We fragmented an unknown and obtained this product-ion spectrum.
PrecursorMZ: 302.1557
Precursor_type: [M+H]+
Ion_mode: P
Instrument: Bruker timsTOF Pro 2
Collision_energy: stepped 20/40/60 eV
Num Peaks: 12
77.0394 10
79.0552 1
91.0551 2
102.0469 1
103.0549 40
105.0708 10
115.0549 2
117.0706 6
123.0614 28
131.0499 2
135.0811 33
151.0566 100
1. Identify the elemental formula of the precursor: C18H21FNO2+
2. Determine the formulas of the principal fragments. 151.0566 C9H8FO+; 123.0614 C8H8F+
3. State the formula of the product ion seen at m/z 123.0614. C8H8F+
4. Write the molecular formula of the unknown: C18H20FNO2
5. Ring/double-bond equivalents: 9
6. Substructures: alcohol; secondary amine; benzene ring; aryl fluoride
7. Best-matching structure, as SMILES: CC(NC1CCOc2c(F)cccc21)c1cccc(CO)c1
